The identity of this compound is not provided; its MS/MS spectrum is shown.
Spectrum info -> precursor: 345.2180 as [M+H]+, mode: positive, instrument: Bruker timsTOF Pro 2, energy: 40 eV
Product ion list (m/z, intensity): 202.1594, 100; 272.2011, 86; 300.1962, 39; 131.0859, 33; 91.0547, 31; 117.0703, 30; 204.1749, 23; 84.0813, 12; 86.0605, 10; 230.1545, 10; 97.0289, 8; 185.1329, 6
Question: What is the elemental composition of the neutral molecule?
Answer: C20H28N2O3
Question: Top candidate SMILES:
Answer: NC(=O)C1CCC(C(=O)N2CCCCC2CCCc2ccccc2)O1
